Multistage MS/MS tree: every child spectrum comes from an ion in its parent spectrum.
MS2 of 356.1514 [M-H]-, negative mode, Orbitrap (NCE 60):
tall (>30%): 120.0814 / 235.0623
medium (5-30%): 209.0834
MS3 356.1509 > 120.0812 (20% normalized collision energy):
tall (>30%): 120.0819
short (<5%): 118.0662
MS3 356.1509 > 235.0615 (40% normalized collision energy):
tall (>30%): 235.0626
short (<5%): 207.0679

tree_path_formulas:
C21H18N5O- -(C13H8N4O)-> C8H10N-
C21H18N5O- -(C8H11N)-> C13H7N4O-
Question: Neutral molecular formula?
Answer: C21H19N5O
Question: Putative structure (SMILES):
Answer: Cc1ccc(NC(=O)Nc2c(-c3ccncc3)nc3ccccn23)cc1C
Question: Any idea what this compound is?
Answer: 1-(3,4-DIMETHYLPHENYL)-3-[2-(PYRIDIN-4-YL)IMIDAZO[1,2-A]PYRIDIN-3-YL]UREA
